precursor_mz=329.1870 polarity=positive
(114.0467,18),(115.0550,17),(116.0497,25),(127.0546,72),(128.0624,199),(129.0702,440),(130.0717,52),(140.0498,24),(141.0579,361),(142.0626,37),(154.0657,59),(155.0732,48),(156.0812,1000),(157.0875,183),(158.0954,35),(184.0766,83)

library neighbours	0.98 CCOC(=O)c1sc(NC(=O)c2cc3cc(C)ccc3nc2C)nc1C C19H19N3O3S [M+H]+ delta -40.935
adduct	[M+H]+
formula	C19H24N2O3
fragments	184.0766 C12H10NO+; 156.0812 C11H10N+; 154.0657 C11H8N+; 141.0579 C10H7N+; 127.0546 C10H7+
smiles	COC(=O)C(CC(C)C)NC(=O)c1cc2cc(C)ccc2nc1C
instrument	Bruker timsTOF Pro 2
collision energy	60 eV
ccs	187.2
